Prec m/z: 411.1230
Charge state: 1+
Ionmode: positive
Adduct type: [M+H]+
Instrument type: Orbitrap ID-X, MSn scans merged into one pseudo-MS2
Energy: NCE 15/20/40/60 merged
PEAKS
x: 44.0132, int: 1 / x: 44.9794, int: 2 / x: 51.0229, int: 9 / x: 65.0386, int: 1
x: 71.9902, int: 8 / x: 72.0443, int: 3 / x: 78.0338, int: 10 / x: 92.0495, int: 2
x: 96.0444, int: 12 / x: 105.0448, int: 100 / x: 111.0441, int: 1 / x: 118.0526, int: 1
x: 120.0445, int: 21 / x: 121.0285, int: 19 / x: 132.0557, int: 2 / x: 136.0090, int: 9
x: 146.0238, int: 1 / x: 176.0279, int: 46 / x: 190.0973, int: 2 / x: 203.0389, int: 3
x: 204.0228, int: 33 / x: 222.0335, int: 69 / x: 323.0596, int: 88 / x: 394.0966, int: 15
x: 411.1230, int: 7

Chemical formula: C19H18N6O3S
Identify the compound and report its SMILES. C(=O)(Nc1ccc(C(=O)NCCC(N)=O)cc1)c1csc(Nc2ccccn2)n1
